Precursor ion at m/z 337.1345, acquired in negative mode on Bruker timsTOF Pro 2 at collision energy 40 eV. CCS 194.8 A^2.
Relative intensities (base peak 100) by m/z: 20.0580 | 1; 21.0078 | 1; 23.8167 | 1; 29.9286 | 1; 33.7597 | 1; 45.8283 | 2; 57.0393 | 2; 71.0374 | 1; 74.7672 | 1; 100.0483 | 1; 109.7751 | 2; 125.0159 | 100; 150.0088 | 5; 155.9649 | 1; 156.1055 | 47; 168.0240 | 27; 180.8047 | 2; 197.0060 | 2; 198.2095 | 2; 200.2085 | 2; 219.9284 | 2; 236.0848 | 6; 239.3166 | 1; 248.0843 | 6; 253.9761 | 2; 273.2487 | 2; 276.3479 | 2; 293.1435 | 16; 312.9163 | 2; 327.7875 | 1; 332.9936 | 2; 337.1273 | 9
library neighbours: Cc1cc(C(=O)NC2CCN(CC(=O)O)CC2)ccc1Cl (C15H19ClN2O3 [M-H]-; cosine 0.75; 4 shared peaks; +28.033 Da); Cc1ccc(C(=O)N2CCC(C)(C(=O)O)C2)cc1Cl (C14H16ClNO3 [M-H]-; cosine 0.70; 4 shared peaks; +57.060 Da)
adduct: [M-H]-
neutral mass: 338.1397
formula: C17H23ClN2O3
smiles: CCN(CC(=O)O)C1CCN(C(=O)c2ccc(Cl)c(C)c2)CC1
